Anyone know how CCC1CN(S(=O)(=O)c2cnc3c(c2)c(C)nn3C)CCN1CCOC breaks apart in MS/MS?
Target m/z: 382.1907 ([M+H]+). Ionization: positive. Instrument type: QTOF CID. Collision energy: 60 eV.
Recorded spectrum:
strong (>30%): 127.1236 [C7H15N2+]
medium (5-30%): 83.0604 96.0809 [C6H10N+] 111.0920 [C6H11N2+] 143.1184 [C7H15N2O+] 146.0717 [C8H8N3+]
Collision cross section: 195.0
